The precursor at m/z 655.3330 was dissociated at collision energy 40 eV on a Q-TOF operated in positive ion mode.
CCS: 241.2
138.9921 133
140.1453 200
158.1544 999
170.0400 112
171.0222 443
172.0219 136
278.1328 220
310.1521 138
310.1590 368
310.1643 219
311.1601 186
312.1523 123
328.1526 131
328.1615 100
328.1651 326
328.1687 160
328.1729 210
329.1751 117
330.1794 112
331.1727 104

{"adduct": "[2M+H]+", "formula": "C15H25N3O3S", "fragments": "278.1328 C14H20N3OS+, 171.0222 C6H7N2O2S+, 158.1544 C9H20NO+", "rdbe": "5", "groups": "alcohol, methoxy, urea, thiazole", "smiles": "COCc1csc(NC(=O)N(C)CC2(O)CCCCCC2)n1"}
